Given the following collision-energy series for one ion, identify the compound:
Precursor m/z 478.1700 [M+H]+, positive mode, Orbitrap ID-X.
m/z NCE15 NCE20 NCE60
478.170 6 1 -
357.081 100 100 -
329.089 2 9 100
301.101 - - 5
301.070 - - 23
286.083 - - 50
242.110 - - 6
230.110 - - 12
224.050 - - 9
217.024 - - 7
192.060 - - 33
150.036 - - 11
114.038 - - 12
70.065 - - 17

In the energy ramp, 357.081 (C17H14FN4O2S+) starts as the base peak and 329.089 (C16H14FN4OS+) ends as it.
Fragment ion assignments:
357.081 C17H14FN4O2S+; 329.089 C16H14FN4OS+; 70.065 C4H8N+
Empirical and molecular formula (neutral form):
C25H24FN5O2S
2D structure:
O=C(Cn1nc(-c2ccc(F)cc2)c2sc(N3CCCC3)nc2c1=O)NCCc1ccccc1
